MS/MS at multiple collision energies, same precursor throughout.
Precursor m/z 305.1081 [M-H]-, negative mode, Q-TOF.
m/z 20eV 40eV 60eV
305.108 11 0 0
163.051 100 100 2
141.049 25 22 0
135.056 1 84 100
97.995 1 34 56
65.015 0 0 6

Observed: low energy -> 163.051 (C8H7N2O2-) base peak; high energy -> 135.056 (C7H7N2O-) base peak.
Question: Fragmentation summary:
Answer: 163.051 C8H7N2O2-; 141.049 C6H9N2S-; 135.056 C7H7N2O-; 97.995 C3H2N2S-
Question: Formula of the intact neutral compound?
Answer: C14H18N4O2S
Question: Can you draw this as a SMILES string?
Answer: Cc1nc(C)c(CC(=O)Nc2nc(C(C)C)cs2)c(=O)[nH]1
Question: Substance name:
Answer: 2-(2,4-dimethyl-6-oxo-1,6-dihydropyrimidin-5-yl)-N-[4-(propan-2-yl)-1,3-thiazol-2-yl]acetamide
